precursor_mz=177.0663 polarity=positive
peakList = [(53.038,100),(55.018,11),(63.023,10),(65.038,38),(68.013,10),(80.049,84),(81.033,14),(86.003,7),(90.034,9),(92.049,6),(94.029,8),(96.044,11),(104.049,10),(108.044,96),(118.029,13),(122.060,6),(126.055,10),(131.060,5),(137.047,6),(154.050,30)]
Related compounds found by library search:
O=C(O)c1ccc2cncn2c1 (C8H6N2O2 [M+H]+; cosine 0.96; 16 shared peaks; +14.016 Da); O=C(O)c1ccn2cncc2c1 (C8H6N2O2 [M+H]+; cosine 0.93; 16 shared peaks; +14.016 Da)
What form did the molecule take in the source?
[M+H]+
Formula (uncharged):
C9H8N2O2
Annotated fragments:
131.060 C8H7N2+
Losses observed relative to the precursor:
CH2O2 (formic acid (or H2O + CO)) to 131.060
Which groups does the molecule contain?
carboxylic acid, pyridine, imidazole
Proposed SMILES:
Cc1ncc2ccc(C(=O)O)cn12
Which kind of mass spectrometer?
Orbitrap ID-X
Energy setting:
NCE 60
